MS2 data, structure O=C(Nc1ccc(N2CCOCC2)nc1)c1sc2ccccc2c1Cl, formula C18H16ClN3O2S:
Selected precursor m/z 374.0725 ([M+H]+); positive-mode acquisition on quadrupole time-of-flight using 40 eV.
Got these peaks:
mz | 137.0713 | 162.0667 | 194.9671 | 330.0466 | 374.0726
rel. int. | 227 | 904 | 539 | 1000 | 622
